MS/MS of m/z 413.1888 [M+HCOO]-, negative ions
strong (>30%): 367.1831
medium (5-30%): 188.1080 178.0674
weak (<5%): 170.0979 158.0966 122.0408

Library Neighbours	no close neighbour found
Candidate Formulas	C24H29ClO (-0.3 ppm), C22H25FN2O2 (+1.6 ppm), C12H26F2N8OS (-3.4 ppm), C17H31F2O4P (-6.0 ppm); 54 CHNOPSFCl formulas within 10 ppm
Formula	C22H25FN2O2
Fragments	367.1831 C22H24FN2O2-; 188.1080 C12H14NO-; 178.0674 C10H9FNO-
Neutral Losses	CH2O2 (formic acid from the adduct) to 367.1831
Smiles	CC(C(=O)NCc1ccc(F)cc1)N1CC2(CCOCC2)c2ccccc21
Instrument	Bruker timsTOF Pro 2
Collision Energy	20/40/60 eV combined
Ccs	207.8
